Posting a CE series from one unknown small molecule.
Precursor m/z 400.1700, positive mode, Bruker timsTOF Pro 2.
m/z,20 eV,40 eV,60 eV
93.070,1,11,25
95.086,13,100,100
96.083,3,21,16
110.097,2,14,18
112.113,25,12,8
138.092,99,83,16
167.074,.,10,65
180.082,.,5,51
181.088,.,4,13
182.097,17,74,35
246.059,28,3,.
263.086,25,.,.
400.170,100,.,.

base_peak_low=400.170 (C21H26N3O3S+); base_peak_high=95.086 (C7H11+)
PRECURSOR_TYPE: [M+H]+. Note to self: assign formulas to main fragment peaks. 246.059 C13H12NO2S+; 138.092 C8H12NO+; 112.113 C7H14N+; 110.097 C7H12N+; 96.083 C6H10N+; 95.086 C7H11+; 93.070 C7H9+. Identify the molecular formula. C21H25N3O3S. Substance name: N-[(2-benzenesulfonamidophenyl)methyl]-5-azaspiro[3.4]octane-5-carboxamide. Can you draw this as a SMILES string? c1ccc(S(=O)(=O)Nc2ccccc2CNC(=O)N2CCCC23CCC3)cc1.
